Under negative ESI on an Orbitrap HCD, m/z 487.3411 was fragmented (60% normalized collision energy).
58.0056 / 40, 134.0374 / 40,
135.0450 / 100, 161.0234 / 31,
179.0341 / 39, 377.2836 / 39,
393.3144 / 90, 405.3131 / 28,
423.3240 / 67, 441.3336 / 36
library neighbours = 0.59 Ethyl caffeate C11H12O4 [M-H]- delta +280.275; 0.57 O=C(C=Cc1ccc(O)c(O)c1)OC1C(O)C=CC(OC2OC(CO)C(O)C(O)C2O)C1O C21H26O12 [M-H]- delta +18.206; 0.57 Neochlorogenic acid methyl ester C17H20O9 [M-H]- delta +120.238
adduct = [M-H]-
candidate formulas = C21H47F3N6OS (-0.1 ppm), C26H44N6O3 (+1.8 ppm), C30H48O5 (-3.7 ppm); 26 CHNOPSFCl formulas within 5 ppm
formula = C30H48O5
fragments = 423.3240 C29H43O2-, 393.3144 C28H41O-, 135.0450 C8H7O2-, 134.0374 C8H6O2-, 58.0056 C2H2O2-
